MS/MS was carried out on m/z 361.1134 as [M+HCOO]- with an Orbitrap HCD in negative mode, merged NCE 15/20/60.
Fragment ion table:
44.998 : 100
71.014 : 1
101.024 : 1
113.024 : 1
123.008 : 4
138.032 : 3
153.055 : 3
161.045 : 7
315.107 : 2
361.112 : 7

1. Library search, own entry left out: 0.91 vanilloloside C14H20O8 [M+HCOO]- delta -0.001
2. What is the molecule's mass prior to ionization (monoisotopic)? 316.1158
3. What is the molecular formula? C14H20O8
4. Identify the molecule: 3,4-Dimethoxyphenyl beta-D-glucoside
5. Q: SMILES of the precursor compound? COc1ccc(OC2OC(CO)C(O)C(O)C2O)cc1OC
6. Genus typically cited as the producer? Picea
